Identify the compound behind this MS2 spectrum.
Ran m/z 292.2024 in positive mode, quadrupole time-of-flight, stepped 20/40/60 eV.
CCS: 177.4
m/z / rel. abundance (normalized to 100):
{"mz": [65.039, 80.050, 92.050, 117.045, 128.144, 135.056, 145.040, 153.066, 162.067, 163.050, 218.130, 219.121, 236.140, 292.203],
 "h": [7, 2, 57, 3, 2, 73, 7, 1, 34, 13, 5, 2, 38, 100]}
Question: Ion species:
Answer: [M+H]+
Question: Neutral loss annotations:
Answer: C4H8 (butene) to 236.140
Question: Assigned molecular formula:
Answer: C16H25N3O2
Question: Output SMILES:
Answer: CCCCN(CCCC)C(=O)c1cc(C)c(C(N)=O)cn1
